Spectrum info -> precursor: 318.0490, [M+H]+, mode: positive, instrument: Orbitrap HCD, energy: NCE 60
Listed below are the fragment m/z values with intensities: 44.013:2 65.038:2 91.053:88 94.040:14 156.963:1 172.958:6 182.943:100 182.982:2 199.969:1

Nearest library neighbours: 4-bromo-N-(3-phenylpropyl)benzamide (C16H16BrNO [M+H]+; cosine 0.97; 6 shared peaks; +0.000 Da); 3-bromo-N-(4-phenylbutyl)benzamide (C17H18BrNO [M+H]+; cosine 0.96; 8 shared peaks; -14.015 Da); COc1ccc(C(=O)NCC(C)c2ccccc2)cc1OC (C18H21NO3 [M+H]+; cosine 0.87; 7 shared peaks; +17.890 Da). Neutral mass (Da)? 317.0415. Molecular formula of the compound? C16H16BrNO. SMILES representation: O=C(NCCCc1ccccc1)c1ccccc1Br.
